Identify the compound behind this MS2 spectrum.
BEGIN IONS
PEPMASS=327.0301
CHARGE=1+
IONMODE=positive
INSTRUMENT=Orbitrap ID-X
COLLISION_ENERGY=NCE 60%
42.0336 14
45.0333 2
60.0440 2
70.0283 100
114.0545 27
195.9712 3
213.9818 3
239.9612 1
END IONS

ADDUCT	[M+H]+
FORMULA	C14H12Cl2N2O3
NAME	5,7-dichloroquinolin-8-yl morpholine-4-carboxylate
SMILES	c1(Cl)cc(Cl)c2cccnc2c1OC(=O)N1CCOCC1
